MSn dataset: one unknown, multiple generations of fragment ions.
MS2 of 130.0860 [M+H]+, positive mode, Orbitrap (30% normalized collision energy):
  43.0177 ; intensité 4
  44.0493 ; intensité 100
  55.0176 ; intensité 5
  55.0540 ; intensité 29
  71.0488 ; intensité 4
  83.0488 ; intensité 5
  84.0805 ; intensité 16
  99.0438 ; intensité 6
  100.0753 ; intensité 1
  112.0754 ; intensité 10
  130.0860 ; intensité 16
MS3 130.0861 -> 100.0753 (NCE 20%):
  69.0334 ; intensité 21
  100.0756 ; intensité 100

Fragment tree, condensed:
C6H12NO2+ -(CH2O)-> C5H10NO+
1. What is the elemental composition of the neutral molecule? C6H11NO2
2. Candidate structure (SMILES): CN1CC(CC(=O)O)C1
